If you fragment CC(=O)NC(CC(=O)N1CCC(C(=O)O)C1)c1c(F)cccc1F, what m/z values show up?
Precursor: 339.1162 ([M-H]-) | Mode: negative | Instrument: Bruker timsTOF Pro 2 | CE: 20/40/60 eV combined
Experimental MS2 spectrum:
93.014  5 <C6H2F->
113.020  6 <C6H3F2->
114.056  53 <C5H8NO2->
137.041  6
159.056  4
160.040  11
162.036  13 <C9H5FNO->
213.103  7
214.087  6
221.073  6 <C11H10FN2O2->
236.089  9 <C13H12F2NO->
280.079  34 <C14H12F2NO3->
319.110  2 <C16H16FN2O4->
339.116  100 <C16H17F2N2O4->
